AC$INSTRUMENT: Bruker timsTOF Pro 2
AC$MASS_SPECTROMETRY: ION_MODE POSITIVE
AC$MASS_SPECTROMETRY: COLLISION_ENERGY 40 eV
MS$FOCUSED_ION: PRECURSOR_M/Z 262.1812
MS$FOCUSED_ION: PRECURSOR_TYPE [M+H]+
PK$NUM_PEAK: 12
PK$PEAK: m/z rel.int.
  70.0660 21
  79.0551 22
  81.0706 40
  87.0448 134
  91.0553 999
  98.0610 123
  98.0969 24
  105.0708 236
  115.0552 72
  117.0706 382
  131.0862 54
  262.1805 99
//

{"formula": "C16H23NO2", "groups": "carboxylic acid; tertiary amine; benzene ring; piperidine", "smiles": "CC1(c2ccccc2)CCCN(CCCC(=O)O)C1", "name": "4-(3-methyl-3-phenylpiperidin-1-yl)butanoic acid"}
